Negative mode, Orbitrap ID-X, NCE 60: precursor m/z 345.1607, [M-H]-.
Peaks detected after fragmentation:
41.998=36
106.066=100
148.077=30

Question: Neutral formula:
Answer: C22H22N2O2
Question: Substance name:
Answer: PLpro inhibitor
Question: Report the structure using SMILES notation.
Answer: CC(=O)Nc1ccc(C)c(C(=O)NC(C)c2cccc3ccccc23)c1
